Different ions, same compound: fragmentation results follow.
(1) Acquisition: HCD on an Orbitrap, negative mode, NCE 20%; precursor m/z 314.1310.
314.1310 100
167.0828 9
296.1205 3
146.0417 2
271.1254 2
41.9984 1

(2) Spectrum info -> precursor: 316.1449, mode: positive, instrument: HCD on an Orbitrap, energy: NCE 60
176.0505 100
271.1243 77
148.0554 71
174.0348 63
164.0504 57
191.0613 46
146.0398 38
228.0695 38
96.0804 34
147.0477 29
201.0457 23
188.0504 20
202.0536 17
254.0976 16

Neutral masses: 315.1383 from 314.1310 as [M-H]-, 315.1376 from 316.1449 as [M+H]+.
Q: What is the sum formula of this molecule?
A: C17H18FN3O2
Q: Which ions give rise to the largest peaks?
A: from the [M+H]+ precursor, 271.1243 C16H16FN2O+; 191.0613 C10H8FN2O+; 176.0505 C10H7FNO+; 174.0348 C10H5FNO+; 148.0554 C9H7FN+
Q: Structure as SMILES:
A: Fc1ccc2ncc(C(=O)NC3(C(N)=O)CCCCC3)cc2c1
